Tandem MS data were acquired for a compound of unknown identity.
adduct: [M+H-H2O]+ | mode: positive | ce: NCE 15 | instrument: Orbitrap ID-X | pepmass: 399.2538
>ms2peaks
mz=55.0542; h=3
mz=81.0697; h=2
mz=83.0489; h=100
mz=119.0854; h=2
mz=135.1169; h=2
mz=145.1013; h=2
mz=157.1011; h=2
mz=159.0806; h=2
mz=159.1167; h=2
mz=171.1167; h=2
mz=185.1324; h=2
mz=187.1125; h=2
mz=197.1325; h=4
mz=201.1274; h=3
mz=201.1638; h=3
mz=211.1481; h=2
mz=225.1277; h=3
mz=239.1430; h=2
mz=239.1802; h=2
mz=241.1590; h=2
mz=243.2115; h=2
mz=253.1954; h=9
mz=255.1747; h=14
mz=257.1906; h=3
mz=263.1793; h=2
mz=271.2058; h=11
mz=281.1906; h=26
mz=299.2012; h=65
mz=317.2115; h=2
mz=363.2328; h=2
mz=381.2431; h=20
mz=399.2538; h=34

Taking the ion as [M+H-H2O]+, the neutral mass is 399.2538 + 17.0033 = 416.2571 Da.
29 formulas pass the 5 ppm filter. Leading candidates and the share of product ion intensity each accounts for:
C18H36N6O3S +0.3 ppm, 78%
C16H38FN4O5P +1.7 ppm, 90%
C25H36O5 +2.0 ppm, 99%
C15H34F2N6O5 +2.9 ppm, 94%
C19H37N4O4P +4.4 ppm, 87%
C25H36O5 accounts for the largest share of fragment intensity and is selected (+2.0 ppm, RDBE 8).
Assign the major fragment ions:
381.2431 C25H33O3+, loss of water (H2O)
299.2012 C20H27O2+, loss of C5H8O2
281.1906 C20H25O+, loss of C5H10O3
271.2058 C19H27O+, loss of C6H8O3
255.1747 C18H23O+, loss of C7H12O3
253.1954 C19H25+, loss of C6H10O4
83.0489 C5H7O+, loss of C20H28O3
For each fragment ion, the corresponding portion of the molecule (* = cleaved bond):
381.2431 *CC1=CCC(C)(CCC=C(C)C)C=CC(OC(=O)C=C(C)C)C(*)(C)C=CC1=O
83.0489 *C(=O)C=C(C)C
Hit: vibsanin B, C25H36O5, CC(C)=CCCC1(C)C=CC(OC(=O)C=C(C)C)C(C)(O)C=CC(=O)C(CO)=CC1
Positional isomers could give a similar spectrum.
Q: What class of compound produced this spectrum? Prenol lipids / Diterpenoids
Taxonomic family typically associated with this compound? Adoxaceae
